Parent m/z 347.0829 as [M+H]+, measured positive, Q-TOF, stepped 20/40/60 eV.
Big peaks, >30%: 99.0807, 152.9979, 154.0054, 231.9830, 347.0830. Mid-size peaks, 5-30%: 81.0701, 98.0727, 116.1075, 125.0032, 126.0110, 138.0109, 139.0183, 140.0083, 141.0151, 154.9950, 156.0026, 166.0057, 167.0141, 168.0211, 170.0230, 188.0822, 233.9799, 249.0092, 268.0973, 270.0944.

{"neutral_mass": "346.0754", "precursor_ion": "C14H20ClN2O4S+", "fragments": "231.9830 C8H7ClNO3S+; 154.0054 C7H5ClNO+; 138.0109 C7H5ClN+; 126.0110 C6H5ClN+; 116.1075 C6H14NO+; 99.0807 C6H11O+; 98.0727 C6H10O+; 81.0701 C6H9+", "formula": "C14H19ClN2O4S", "rdbe": "6", "smiles": "CC(NC(=O)c1cc(Cl)ccc1NS(C)(=O)=O)C1CCCO1", "name": "5-chloro-2-methanesulfonamido-N-[1-(oxolan-2-yl)ethyl]benzamide"}
